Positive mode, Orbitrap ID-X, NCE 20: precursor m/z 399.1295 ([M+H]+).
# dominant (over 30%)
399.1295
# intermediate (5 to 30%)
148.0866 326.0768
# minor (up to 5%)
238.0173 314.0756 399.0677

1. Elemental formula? C17H20F2N4O3S
2. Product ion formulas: 326.0768 C14H14F2N3O2S+, 148.0866 C8H10N3+
3. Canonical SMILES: CCC(=O)NCc1nc2c(n1C)CN(S(=O)(=O)c1ccc(F)cc1F)CC2
4. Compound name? N-{[5-(2,4-DIFLUOROBENZENESULFONYL)-3-METHYL-3H,4H,5H,6H,7H-IMIDAZO[4,5-C]PYRIDIN-2-YL]METHYL}PROPANAMIDE
